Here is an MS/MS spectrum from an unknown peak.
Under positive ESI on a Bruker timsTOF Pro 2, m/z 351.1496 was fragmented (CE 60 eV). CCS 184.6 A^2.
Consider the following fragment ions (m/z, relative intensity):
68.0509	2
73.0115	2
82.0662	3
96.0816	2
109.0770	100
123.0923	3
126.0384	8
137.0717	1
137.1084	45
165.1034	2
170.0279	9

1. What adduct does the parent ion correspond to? [M+H]+
2. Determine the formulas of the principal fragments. 170.0279 C7H8NO2S+; 137.1084 C8H13N2+; 109.0770 C6H9N2+
3. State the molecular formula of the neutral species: C16H22N4O3S
4. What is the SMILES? CCn1nc(C)c(CC(=O)NC(C)c2nc(C)c(C(=O)O)s2)c1C
